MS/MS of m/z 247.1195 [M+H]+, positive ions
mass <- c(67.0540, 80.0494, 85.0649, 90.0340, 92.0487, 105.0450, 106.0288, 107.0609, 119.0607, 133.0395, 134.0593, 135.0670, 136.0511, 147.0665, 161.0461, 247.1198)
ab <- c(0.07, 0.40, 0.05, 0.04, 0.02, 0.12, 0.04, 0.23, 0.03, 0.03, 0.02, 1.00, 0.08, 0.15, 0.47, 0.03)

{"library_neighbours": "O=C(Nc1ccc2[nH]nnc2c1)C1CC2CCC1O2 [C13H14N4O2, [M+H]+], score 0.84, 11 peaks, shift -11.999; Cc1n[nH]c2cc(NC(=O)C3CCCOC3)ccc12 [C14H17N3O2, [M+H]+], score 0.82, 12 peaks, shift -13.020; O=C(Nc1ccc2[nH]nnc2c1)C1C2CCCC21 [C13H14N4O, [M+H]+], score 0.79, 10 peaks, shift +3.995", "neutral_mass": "246.1117", "formula": "C12H14N4O2", "groups": "amide, benzene ring", "name": "N-(1H-1,2,3-benzotriazol-5-yl)oxane-3-carboxamide", "smiles": "O=C(Nc1ccc2[nH]nnc2c1)C1CCCOC1", "instrument": "Bruker timsTOF Pro 2", "collision_energy": "40 eV", "ccs": "160.5"}
